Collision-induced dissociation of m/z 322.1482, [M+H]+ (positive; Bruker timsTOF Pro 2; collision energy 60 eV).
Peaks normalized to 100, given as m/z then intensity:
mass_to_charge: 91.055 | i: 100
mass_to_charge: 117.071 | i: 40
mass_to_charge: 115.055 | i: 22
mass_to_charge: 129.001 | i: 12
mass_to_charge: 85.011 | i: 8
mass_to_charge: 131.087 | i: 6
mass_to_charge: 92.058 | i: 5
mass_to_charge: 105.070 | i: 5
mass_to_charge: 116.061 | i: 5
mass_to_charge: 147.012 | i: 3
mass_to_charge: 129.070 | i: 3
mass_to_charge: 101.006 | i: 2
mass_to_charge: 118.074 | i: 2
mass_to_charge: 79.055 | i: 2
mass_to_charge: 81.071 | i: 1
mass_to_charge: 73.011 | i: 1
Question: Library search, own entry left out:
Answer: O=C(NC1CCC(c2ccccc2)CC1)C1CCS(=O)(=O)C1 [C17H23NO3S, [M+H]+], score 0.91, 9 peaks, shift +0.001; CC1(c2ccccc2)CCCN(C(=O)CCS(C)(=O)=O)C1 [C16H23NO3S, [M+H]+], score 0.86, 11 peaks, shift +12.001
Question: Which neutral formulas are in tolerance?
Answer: C12H18F3N5O2 (-1.0 ppm), C17H23NO3S (+3.3 ppm), C15H25F2NS2 (+4.0 ppm), C9H20ClN9O2 (-6.0 ppm), C10H20FN7O2S (+8.1 ppm); 30 CHNOPSFCl formulas within 10 ppm
Question: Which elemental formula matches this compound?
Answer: C17H23NO3S
Question: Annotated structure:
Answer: O=C(C1CCS(=O)(=O)C1)N1CCCC1CCc1ccccc1
